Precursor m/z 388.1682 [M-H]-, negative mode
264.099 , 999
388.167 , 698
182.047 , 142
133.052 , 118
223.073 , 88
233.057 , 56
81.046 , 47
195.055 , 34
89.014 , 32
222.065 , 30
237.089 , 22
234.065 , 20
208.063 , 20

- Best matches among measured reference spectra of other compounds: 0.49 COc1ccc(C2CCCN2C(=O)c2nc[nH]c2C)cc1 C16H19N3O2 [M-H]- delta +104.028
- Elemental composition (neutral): C21H20FN7
- SMILES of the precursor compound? CC(Nc1cc(-c2cnn(C)c2)cc(Nc2cnccn2)n1)c1ccc(F)cc1
- Name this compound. ilginatinib
- MS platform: Orbitrap ID-X, MSn scans merged into one pseudo-MS2
- Collision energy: merged NCE 20/40/45/60
